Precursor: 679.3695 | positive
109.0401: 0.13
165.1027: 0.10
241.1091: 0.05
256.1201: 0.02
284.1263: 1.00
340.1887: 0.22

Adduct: [2M+H]+
Assigned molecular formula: C17H21N7O
Top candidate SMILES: Cc1cc(C(=O)Nc2cccc(-c3nnnn3C)c2)nn1C(C)(C)C
Instrument: Bruker timsTOF Pro 2
Energy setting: 40 eV
Collision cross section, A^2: 269.0
